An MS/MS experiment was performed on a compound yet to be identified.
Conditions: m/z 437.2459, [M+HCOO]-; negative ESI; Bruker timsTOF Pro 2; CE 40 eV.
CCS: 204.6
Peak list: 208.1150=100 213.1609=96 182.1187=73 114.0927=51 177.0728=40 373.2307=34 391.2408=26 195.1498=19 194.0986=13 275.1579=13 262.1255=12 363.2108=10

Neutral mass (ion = [M+HCOO]-): 437.2459 - 44.9982 = 392.2477 Da.
Formula: C22H33FN2O3, +0.4 ppm, RDBE 7 (one of 38 candidates at 10 ppm).
Fragment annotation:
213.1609 C11H21N2O2-, loss of C12H13FO3
208.1150 C12H15FNO-, loss of C11H19NO4
182.1187 C10H16NO2-, loss of C13H18FNO3
177.0728 C11H10FO-, loss of C12H24N2O4
114.0927 C6H12NO-, loss of C17H22FNO4
Substructures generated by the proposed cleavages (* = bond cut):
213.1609 *N1CCC(O)(CNC(=O)CCC(C)C)C1
182.1187 *CC1(O)CCN(C(=O)CC(*)(C)C)C1
177.0728 *C(=O)CC(C)(C)c1ccc(F)cc1
114.0927 *NC(=O)CCC(C)C
Everything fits N-({1-[3-(4-fluorophenyl)-3-methylbutanoyl]-3-hydroxypyrrolidin-3-yl}methyl)-4-methylpentanamide, C22H33FN2O3, SMILES CC(C)CCC(=O)NCC1(O)CCN(C(=O)CC(C)(C)c2ccc(F)cc2)C1.
Remember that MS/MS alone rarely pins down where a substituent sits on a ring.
